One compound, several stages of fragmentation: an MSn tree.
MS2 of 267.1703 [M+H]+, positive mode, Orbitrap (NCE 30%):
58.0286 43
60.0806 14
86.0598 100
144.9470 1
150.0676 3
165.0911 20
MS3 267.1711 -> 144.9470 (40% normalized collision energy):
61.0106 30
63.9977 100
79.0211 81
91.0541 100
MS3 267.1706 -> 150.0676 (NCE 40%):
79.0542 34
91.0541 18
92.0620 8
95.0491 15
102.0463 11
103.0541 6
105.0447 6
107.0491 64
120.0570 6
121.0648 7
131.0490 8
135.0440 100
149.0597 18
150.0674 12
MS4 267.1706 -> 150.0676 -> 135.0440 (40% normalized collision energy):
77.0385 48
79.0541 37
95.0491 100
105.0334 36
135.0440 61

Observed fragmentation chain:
C14H23N2O3+ -(C5H13N2O)-> C9H10O2+ -(CH3)-> C8H7O2+
- Which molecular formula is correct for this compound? C14H22N2O3
- Give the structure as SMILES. CCN(C)C(=O)NCCc1ccc(OC)c(OC)c1
